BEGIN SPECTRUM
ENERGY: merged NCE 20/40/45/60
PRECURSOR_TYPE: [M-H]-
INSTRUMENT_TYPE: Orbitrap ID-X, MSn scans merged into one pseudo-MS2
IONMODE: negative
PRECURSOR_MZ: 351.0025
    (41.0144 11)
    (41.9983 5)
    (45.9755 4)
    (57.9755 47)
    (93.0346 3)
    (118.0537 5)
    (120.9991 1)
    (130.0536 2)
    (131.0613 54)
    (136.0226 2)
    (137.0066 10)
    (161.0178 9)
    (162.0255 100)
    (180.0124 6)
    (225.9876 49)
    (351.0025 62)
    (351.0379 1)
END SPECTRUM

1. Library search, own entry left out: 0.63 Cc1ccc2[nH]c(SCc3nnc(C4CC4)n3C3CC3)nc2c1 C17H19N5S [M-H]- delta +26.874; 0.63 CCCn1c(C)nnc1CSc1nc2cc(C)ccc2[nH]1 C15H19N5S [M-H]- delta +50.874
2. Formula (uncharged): C15H13ClN2O2S2
3. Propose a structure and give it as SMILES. Cc1ccc2c(c1)NC(SCc1ccccc1Cl)=NS2(=O)=O
